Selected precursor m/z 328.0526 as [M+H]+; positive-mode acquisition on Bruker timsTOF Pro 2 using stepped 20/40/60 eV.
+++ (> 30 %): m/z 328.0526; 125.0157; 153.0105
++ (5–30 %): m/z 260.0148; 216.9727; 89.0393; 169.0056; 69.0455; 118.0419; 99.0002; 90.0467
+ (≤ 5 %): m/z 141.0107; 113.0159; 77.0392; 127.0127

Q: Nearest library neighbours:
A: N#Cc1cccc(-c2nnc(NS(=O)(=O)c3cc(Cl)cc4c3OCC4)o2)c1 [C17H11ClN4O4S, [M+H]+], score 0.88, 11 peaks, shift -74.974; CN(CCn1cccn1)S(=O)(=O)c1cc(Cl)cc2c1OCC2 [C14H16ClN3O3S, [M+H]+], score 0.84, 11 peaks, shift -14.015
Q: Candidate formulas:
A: C11H13N5O3S2 (-2.0 ppm), C13H14ClN3O3S (+2.7 ppm), C11H10F5N3OS (-3.5 ppm); 92 CHNOPSFCl formulas within 10 ppm
Q: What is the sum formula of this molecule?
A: C13H14ClN3O3S
Q: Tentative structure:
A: O=S(=O)(NCCn1ccnc1)c1cc(Cl)cc2c1OCC2
